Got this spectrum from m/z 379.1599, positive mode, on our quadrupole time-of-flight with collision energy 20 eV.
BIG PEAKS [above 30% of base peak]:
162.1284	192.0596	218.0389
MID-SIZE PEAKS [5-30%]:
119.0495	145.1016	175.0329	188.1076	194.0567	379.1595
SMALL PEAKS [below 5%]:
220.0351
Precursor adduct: [M+H]+
Anyone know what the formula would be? C21H22N4OS
Translate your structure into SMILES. Cc1cccc(C2CCCN2C(=O)NCc2nnc(-c3ccccc3)s2)c1
